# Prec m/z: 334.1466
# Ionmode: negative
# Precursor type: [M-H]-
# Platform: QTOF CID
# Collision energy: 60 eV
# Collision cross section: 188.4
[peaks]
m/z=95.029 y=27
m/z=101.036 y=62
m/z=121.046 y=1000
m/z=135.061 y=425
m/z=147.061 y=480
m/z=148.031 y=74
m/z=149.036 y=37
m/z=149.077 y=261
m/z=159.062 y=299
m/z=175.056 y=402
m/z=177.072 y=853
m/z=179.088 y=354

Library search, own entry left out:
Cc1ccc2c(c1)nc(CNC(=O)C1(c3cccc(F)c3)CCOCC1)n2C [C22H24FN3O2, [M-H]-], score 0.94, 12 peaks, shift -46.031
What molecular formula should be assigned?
C18H22FNO4
Give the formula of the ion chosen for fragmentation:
C18H21FNO4-
What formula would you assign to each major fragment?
177.072 C11H10FO-, 175.056 C11H8FO-, 147.061 C10H8F-, 135.061 C9H8F-, 121.046 C8H6F-
RDBE:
8
Give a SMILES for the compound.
CC1(C(=O)O)CCN(C(=O)C2(c3cccc(F)c3)CCOCC2)C1
